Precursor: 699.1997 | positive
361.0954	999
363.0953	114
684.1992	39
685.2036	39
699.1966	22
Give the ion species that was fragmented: [2M+Na]+
Neutral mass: 338.1049
Assigned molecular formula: C14H18N4O4S
Calculated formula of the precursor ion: C28H36N8NaO8S2+
Which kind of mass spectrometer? Bruker timsTOF Pro 2
CE: 20 eV
Collision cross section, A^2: 238.8
